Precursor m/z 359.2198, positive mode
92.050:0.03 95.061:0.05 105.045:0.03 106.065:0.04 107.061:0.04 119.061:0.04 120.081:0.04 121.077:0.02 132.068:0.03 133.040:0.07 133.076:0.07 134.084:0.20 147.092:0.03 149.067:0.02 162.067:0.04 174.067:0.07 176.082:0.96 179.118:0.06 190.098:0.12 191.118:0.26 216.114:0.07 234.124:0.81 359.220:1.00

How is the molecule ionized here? [M+H]+. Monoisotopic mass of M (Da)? 358.2117. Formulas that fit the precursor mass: C12H32Cl2N8 (-0.5 ppm), C18H26N6O2 (+2.2 ppm), C16H25F3N6 (+9.1 ppm); 40 CHNOPSFCl formulas within 10 ppm. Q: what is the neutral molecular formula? C18H26N6O2. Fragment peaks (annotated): 234.124 C12H16N3O2+, 191.118 C11H15N2O+, 176.082 C9H10N3O+. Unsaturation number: 9. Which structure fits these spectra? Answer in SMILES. CC1CN(c2ccc(CNC(=O)N(C)Cc3cnn(C)c3)cn2)CCO1. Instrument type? Bruker timsTOF Pro 2. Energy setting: stepped 20/40/60 eV. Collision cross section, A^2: 182.9.
